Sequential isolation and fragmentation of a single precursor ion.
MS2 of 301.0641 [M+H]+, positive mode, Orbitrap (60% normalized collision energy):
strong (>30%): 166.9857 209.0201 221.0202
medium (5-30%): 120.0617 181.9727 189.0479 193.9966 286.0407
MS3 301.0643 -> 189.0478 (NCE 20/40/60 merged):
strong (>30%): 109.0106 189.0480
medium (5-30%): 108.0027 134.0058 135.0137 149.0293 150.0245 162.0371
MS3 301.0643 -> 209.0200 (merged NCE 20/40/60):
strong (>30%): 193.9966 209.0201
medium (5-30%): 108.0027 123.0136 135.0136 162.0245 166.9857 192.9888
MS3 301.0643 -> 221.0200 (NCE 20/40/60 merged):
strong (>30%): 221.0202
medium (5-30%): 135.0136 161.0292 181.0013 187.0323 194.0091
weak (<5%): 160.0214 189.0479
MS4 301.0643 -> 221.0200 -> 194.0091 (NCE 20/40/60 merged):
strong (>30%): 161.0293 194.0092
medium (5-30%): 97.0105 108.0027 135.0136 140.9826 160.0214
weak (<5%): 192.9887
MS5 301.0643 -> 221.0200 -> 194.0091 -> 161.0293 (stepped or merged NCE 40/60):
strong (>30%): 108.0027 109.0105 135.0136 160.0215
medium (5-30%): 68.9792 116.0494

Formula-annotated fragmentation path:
C13H15F2N2S2+ -(C3H6F2S)-> C10H9N2S+
C13H15F2N2S2+ -(C4H6F2)-> C9H9N2S2+
C13H15F2N2S2+ -(C3H6F2)-> C10H9N2S2+ -(CHN)-> C9H8NS2+ -(HS)-> C9H7NS+
1. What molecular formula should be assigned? C13H14F2N2S2
2. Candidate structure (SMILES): CSc1cccc2sc(N3CCC(F)(F)CC3)nc12
